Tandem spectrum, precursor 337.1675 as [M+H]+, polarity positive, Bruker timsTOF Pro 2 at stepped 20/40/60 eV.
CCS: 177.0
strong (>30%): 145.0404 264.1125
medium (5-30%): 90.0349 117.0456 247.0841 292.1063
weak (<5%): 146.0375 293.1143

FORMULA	C19H20N4O2
SMILES	CN(C)C(=O)C(Cc1ccccc1)NC(=O)c1cccc2cn[nH]c12
